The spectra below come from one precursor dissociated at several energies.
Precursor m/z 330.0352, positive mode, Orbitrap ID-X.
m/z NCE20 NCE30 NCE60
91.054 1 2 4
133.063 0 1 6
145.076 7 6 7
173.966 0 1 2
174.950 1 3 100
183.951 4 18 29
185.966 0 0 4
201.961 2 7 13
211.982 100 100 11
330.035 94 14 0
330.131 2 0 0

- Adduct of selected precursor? [M+H]+
- Assign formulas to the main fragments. 211.982 C7H7BrN3+; 183.951 C5H3BrN3+
- What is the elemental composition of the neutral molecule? C14H12BrN5
- SMILES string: Brc1cnc(N2CC(n3cnc4ccccc43)C2)nc1
